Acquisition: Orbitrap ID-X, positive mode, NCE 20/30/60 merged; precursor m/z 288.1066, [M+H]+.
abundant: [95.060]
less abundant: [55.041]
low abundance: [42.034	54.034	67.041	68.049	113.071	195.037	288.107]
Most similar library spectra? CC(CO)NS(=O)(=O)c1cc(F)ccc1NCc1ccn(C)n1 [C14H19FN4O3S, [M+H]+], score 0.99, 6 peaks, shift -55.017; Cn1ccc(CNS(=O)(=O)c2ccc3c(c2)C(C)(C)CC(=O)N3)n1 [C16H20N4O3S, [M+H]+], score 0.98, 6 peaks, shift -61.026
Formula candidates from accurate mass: C11H12F3N5O (-0.2 ppm), C11H20F3NS2 (+1.4 ppm), C8H19ClFN5OS (+3.6 ppm), C14H11F2N5 (+3.7 ppm); 16 CHNOPSFCl formulas within 5 ppm
Composition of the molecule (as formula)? C11H12F3N5O
What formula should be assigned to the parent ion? C11H13F3N5O+
Annotation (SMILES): Cn1ccc(CNC(=O)c2cc(C(F)(F)F)n(C)n2)n1
